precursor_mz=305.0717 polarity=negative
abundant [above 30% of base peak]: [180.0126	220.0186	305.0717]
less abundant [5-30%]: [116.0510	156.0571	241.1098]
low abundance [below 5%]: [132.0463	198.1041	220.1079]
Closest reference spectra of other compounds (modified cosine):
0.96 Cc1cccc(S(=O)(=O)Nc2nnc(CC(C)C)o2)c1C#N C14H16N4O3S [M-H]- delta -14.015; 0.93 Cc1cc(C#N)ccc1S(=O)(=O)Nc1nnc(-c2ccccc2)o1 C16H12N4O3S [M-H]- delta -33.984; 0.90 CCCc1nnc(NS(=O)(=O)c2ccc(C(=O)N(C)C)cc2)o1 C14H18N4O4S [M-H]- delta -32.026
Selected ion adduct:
[M-H]-
Computed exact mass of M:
306.0787
Formula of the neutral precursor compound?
C13H14N4O3S
Fragmentation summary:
220.0186 C9H6N3O2S-; 180.0126 C8H6NO2S-; 116.0510 C8H6N-
Candidate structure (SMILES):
CCCc1nnc(NS(=O)(=O)c2cccc(C)c2C#N)o1
Instrument:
Bruker timsTOF Pro 2
CE:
20 eV
CCS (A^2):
170.7
